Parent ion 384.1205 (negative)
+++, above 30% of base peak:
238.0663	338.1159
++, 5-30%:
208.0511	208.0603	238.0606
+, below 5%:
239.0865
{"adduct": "[M+HCOO]-", "neutral_mass": "339.1237", "formula": "C17H22ClNO4", "smiles": "CC(NC(=O)CC1(O)CCOCC1)c1cc(Cl)cc2c1OCC2", "instrument": "Bruker timsTOF Pro 2", "collision_energy": "20 eV", "ccs": "189.8"}
